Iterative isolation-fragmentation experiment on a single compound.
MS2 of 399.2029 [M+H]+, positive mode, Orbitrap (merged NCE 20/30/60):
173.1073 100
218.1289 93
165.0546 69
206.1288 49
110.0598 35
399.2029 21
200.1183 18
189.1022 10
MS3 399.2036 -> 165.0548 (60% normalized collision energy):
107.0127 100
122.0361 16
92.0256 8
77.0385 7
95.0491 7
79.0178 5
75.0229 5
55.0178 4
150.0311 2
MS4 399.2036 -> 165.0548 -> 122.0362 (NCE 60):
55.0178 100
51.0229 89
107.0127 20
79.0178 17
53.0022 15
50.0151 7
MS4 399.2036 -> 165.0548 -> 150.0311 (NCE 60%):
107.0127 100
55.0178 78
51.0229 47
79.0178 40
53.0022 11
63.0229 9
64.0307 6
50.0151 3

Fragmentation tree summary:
C21H27N4O4+ -(C12H18N4O)-> C9H9O3+ -(C2H3O)-> C7H6O2+
C21H27N4O4+ -(C12H18N4O)-> C9H9O3+ -(CH3)-> C8H6O3+
Deduce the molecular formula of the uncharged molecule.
C21H26N4O4
Give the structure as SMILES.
c1(OC)cccc(OC)c1C(=O)NCc1cccnc1N1CCC(C(N)=O)CC1
